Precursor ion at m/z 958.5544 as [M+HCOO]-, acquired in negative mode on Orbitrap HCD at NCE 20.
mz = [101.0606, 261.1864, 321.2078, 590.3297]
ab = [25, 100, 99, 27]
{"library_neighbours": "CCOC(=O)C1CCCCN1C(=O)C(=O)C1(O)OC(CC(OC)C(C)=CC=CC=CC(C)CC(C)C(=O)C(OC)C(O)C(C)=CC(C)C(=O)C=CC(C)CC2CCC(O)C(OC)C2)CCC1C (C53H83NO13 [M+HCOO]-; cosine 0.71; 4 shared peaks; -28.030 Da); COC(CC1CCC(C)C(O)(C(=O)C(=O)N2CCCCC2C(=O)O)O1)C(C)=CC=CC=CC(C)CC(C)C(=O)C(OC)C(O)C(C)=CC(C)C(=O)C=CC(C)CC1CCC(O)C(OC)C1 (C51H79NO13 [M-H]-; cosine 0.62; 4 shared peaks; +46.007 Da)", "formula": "C51H79NO13", "precursor_ion": "C52H80NO15-", "np_class": "Polyketides / Macrolides / Ascomycins and Rapamycins", "name": "Rapamycin", "smiles": "COC1CC2CCC(C)C(O)(O2)C(=O)C(=O)N2CCCCC2C(=O)OC(C(C)CC2CCC(O)C(OC)C2)CC(=O)C(C)C=C(C)C(O)C(OC)C(=O)C(C)CC(C)C=CC=CC=C1C"}
